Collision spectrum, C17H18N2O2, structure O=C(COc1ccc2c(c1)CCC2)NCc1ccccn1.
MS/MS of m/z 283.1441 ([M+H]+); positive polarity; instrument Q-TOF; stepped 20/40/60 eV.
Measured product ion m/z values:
283.1445	999
92.0496	484
107.0608	394
115.0548	294
91.0544	290
117.0703	271
121.0765	235
93.0572	219
Collision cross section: 174.1
